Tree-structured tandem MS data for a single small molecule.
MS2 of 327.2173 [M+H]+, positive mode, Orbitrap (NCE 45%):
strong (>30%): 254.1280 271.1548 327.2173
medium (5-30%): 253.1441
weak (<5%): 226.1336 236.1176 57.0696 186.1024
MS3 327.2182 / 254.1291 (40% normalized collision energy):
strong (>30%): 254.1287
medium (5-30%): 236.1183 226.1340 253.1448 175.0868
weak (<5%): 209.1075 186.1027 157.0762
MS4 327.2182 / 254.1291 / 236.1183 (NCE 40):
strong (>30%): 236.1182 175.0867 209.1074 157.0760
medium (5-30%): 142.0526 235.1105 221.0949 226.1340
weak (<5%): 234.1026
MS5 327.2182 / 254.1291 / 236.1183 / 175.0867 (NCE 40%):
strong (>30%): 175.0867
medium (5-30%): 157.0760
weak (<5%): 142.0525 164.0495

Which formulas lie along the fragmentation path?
C19H27N4O+, minus C4H11N gives C15H16N3O+, minus H2O gives C15H14N3+
- What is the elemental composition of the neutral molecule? C19H26N4O
- Proper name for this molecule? N-tert-butyl-1-(5,7-dimethyl-1,8-naphthyridin-2-yl)pyrrolidine-3-carboxamide
- Can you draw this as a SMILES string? c12ccc(N3CCC(C(=O)NC(C)(C)C)C3)nc1nc(C)cc2C
